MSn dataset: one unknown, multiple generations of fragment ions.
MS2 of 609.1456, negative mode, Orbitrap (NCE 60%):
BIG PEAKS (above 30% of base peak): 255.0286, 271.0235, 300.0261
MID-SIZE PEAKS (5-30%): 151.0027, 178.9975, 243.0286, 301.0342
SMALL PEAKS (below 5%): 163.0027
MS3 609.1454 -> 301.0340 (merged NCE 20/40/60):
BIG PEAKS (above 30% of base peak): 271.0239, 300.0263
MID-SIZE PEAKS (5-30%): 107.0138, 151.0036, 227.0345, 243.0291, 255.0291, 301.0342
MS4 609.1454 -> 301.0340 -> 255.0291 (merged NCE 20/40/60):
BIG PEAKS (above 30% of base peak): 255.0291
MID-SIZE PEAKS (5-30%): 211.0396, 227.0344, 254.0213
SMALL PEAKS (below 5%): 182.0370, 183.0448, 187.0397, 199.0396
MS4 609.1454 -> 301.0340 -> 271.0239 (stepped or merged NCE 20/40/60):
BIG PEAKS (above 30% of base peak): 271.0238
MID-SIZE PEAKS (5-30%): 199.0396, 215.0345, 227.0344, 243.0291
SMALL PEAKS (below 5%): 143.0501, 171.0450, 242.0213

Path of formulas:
C27H29O16- -(C12H20O9)-> C15H9O7- -(CH2O2)-> C14H7O5-
C27H29O16- -(C12H20O9)-> C15H9O7- -(CH2O)-> C14H7O6-
{"adduct": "[M-H]-", "formula": "C27H30O16", "class": "Flavonoids / Flavonoid glycosides", "np_class": "Shikimates and Phenylpropanoids > Flavonoids > Flavonols", "smiles": "CC1OC(OCC2OC(Oc3c(-c4ccc(O)c(O)c4)oc4cc(O)cc(O)c4c3=O)C(O)C(O)C2O)C(O)C(O)C1O", "name": "RUTIN", "reported_from": "Hypericum perforatum, Styphnolobium japonicum, Vitis vinifera, Ginkgo biloba and 666 more"}
